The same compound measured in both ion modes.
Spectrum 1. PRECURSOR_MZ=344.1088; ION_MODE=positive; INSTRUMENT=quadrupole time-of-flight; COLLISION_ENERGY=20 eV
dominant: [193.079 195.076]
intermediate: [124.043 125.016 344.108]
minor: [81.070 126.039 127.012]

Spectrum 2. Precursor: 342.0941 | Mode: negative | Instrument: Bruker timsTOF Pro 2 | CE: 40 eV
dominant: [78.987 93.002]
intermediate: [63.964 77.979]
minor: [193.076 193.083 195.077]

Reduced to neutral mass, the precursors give 343.1015 from 344.1088 as [M+H]+; 343.1014 from 342.0941 as [M-H]-.
- Based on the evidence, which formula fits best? C16H22ClNO3S
- Product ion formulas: from the [M-H]- precursor, 93.002 C2H5O2S-; 78.987 CH3O2S-; 77.979 CH2O2S-; 63.964 O2S-
- Give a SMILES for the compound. CS(=O)(=O)CCNC(=O)C1(c2cccc(Cl)c2)CCCCC1
- Title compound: 1-(3-chlorophenyl)-N-(2-methanesulfonylethyl)cyclohexane-1-carboxamide
